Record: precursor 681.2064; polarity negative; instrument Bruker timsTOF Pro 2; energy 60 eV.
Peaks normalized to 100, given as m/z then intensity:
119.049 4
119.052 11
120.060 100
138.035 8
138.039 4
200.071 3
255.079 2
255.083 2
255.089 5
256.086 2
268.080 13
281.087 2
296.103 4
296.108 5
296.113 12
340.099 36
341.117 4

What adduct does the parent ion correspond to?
[2M-H]-
What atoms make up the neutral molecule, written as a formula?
C19H16FNO4
Please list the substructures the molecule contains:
carboxylic acid; benzene ring; aryl fluoride
Identify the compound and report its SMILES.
c1cc(OCc2coc(-c3cccc(F)c3)n2)ccc1CCC(=O)O
